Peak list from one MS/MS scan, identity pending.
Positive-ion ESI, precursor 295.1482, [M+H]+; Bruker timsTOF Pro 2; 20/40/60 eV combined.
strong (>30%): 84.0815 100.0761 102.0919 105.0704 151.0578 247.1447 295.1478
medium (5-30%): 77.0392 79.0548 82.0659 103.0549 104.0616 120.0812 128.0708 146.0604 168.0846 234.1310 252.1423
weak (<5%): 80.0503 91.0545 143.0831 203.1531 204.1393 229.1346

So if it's [M+H]+, the molecule itself is 295.1482 - 1.0073 = 294.1409 Da.
A 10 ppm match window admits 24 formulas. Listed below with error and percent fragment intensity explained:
C12H23FN2O3S -1.4 ppm, 67%
C10H17F3N6O -2.3 ppm, 69%
C15H22N2O2S +2.5 ppm, 98%
C8H19FN8OS +7.7 ppm, 91%
On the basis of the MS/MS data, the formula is C15H22N2O2S (+2.5 ppm; 6 rings and double bonds).
With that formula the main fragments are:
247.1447 C14H19N2O2+, loss of methanethiol (CH4S)
151.0578 C9H11S+, loss of C6H12N2O2
105.0704 C8H9+, loss of C7H14N2O2S
102.0919 C5H12NO+, loss of C10H11NOS
84.0815 C5H10N+, loss of C10H13NO2S; tetrahydropyridinium (piperidine type)
Best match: 3-hydroxy-N-({3-[(methylsulfanyl)methyl]phenyl}methyl)piperidine-1-carboxamide (C15H22N2O2S), SMILES CSCc1cccc(CNC(=O)N2CCCC(O)C2)c1
